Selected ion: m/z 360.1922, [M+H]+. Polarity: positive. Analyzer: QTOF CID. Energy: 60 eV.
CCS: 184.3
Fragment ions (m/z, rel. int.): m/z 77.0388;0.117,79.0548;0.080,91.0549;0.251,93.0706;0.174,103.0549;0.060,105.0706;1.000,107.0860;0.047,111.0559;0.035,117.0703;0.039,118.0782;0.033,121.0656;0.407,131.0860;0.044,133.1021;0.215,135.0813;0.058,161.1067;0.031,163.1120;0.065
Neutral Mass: 359.1845
Precursor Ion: C19H26N3O4+
Diagnostic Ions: 91.0549 = benzyl/tropylium, 77.0388 = phenyl
Formula: C19H25N3O4
Smiles: Cc1cc(NC(=O)CN(C)C(=O)COc2ccc(C(C)C)c(C)c2)no1
